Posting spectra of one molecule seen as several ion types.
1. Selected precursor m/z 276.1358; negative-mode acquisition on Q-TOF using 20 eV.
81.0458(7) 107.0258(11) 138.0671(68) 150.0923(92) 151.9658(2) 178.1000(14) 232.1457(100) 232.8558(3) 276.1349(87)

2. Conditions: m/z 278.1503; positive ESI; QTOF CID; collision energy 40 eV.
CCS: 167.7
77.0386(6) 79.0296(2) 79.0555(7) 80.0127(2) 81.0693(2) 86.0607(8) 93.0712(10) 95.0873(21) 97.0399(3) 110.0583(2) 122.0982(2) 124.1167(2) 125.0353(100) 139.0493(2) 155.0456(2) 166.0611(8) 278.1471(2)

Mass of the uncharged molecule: 277.1431 from 276.1358 as [M-H]-, 277.1430 from 278.1503 as [M+H]+.
{"formula": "C14H19N3O3", "fragments": "from the [M+H]+ precursor, 166.0611 C7H8N3O2+; 125.0353 C5H5N2O2+; 95.0873 C7H11+; 93.0712 C7H9+; 86.0607 C4H8NO+", "smiles": "CN(CC1CC=CCC1)C(=O)Cn1cc(C(=O)O)cn1", "name": "1-({[(cyclohex-3-en-1-yl)methyl](methyl)carbamoyl}methyl)-1H-pyrazole-4-carboxylic acid"}
